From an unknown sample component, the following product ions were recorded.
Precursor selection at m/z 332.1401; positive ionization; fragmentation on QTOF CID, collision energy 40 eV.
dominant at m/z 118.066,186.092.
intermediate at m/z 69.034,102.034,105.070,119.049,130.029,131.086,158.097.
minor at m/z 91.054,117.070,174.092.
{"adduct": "[M+H]+", "formula": "C20H17N3O2", "smiles": "Cc1ccc(-c2nc(CCNC(=O)c3cccc(C#N)c3)co2)cc1"}
